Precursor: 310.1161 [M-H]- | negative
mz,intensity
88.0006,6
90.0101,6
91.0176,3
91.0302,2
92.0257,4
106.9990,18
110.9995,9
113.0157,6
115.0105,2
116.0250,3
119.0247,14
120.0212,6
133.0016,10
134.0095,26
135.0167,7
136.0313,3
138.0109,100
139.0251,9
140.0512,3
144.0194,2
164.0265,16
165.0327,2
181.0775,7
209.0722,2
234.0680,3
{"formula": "C15H16F3N3O", "smiles": "Cc1ccccc1CC(C)NC(=O)c1nc[nH]c1C(F)(F)F", "instrument": "Bruker timsTOF Pro 2", "collision_energy": "60 eV", "ccs": "171.7"}
